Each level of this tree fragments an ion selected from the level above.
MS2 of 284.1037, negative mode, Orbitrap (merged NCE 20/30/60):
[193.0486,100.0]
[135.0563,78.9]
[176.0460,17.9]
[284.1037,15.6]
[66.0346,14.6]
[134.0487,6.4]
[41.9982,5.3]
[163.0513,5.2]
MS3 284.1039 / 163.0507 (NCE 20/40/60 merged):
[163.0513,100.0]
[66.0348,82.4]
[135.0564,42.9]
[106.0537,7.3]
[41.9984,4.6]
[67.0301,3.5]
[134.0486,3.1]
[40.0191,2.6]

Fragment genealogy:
C15H14N3O3-, minus C7H7NO gives C8H7N2O2-
Ionization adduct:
[M-H]-
Which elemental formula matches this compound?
C15H15N3O3
Propose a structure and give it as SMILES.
O=C(NOCc1ccccc1)c1cnc(C2CC2)[nH]c1=O
